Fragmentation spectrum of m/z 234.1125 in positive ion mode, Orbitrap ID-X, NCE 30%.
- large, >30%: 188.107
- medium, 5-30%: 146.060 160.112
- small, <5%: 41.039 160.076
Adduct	[M+H]+
Fragments	188.107 C12H14NO+; 160.112 C11H14N+; 160.076 C10H10NO+; 146.060 C9H8NO+; 41.039 C3H5+
Neutral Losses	CH2O2 (formic acid (or H2O + CO)) to 188.107; C3H6O2 (C3H6O2 (methyl acetate or propionic acid)) to 160.076; C4H8O2 (C4H8O2) to 146.060
Formula	C13H15NO3
Rdbe	7
Groups	carboxylic acid, lactam, benzene ring
Smiles	Cc1ccc(N2CCC(C(=O)O)C2=O)cc1C
